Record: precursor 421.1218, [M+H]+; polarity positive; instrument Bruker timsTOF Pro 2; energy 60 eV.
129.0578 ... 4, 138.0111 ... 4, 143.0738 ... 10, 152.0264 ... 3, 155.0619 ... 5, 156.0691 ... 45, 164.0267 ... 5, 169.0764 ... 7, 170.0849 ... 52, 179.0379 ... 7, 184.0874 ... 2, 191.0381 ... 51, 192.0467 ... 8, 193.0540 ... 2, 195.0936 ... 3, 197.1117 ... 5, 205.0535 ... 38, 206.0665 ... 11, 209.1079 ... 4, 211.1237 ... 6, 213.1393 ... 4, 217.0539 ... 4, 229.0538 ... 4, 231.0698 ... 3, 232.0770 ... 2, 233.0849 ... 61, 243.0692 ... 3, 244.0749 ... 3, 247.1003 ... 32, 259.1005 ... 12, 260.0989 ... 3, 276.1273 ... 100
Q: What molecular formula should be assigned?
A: C18H21ClN6O2S
Q: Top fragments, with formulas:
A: 247.1003 C14H16ClN2+; 211.1237 C14H15N2+; 169.0764 C11H9N2+; 156.0691 C10H8N2+; 129.0578 C9H7N+
Q: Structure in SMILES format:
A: Cn1nncc1S(=O)(=O)N1Cc2cnn(-c3ccccc3Cl)c2CC(C)(C)C1
